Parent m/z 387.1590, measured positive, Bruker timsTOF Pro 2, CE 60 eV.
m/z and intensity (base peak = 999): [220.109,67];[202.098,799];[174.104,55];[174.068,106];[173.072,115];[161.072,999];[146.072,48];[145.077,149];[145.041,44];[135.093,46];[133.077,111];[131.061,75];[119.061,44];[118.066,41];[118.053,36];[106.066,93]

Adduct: [M+H]+
Formula: C20H23ClN4O2
Smiles: CC(=O)NCC1CCn2ncc(C(=O)NC3CC3c3ccc(Cl)cc3)c2C1
